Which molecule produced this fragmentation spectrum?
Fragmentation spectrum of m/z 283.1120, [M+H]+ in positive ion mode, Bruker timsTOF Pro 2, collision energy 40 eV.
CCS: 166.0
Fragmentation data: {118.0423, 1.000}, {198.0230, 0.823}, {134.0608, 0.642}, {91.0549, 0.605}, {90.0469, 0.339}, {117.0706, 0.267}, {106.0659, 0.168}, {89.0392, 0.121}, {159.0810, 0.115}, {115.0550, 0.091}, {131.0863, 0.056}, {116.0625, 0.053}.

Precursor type [M+H]+; M(neutral) = 283.1120 - 1.0073 = 282.1047 Da.
31 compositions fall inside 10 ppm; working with C13H18N2O3S (+3.2 ppm; RDBE 6).
Here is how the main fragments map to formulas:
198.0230 C8H8NO3S+, loss of C5H11N
159.0810 C11H11O+, loss of C2H8N2O2S
134.0608 C8H8NO+, loss of C5H11NO2S
118.0423 C8H6O+, loss of C5H13N2O2S
106.0659 C7H8N+, loss of C6H11NO3S
91.0549 C7H7+, loss of C6H12N2O3S; benzyl/tropylium
90.0469 C7H6+, loss of C6H13N2O3S
89.0392 C7H5+, loss of C6H14N2O3S
Fragment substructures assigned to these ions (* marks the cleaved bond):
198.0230 *C(=O)c1cccc(CS(N)(=O)=O)c1
134.0608 *Cc1cccc(C(=O)N*)c1
118.0423 *Cc1cccc(C(*)=O)c1
91.0549 *Cc1cccc(*)c1
Taken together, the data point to C=CCC(C)NC(=O)c1cccc(CS(N)(=O)=O)c1 (C13H18N2O3S).
